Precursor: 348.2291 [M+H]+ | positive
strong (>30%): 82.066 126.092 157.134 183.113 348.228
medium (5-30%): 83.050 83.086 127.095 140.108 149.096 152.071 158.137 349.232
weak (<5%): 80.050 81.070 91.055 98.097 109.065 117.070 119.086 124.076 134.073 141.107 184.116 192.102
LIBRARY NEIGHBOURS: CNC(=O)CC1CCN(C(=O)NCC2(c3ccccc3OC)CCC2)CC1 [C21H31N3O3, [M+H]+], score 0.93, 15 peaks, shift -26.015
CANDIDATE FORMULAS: C12H29N9OS (+0.7 ppm), C18H34ClNO3 (-2.6 ppm), C19H29N3O3 (+2.7 ppm), C9H27F2N9O3 (+3.8 ppm), C24H29NO (-8.9 ppm); 20 CHNOPSFCl formulas within 10 ppm
FORMULA: C19H29N3O3
FRAGMENTS: 183.113 C9H15N2O2+, 157.134 C8H17N2O+, 140.108 C8H14NO+, 126.092 C7H12NO+, 82.066 C5H8N+
SMILES: CNC(=O)CC1CCN(C(=O)NCCc2cc(C)ccc2OC)CC1
INSTRUMENT: Bruker timsTOF Pro 2
COLLISION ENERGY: 20/40/60 eV combined
CCS: 182.5
